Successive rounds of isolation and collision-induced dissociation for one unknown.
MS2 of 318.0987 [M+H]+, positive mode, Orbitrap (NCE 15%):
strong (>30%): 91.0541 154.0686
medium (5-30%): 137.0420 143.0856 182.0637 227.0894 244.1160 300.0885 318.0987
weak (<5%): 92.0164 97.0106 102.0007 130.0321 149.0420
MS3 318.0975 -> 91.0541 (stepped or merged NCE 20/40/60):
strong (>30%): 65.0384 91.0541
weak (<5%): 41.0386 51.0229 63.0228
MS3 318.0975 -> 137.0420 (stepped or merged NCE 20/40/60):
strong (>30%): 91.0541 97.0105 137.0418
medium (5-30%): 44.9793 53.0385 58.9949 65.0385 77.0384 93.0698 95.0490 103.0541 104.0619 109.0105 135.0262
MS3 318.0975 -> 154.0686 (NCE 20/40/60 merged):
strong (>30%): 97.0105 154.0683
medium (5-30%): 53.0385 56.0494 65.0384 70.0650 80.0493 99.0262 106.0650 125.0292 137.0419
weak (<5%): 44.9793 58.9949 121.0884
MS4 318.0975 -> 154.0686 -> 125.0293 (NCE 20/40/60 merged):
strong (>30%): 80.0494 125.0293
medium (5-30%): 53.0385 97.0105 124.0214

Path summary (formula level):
C17H20NOS2+ -(C10H13NOS2)-> C7H7+
C17H20NOS2+ -(C9H11NOS)-> C8H9S+
C17H20NOS2+ -(C9H8OS)-> C8H12NS+ -(C2H5)-> C6H7NS+
FORMULA	C17H19NOS2
SMILES	O=C(CSCc1ccccc1)NCC1(c2ccsc2)CC1
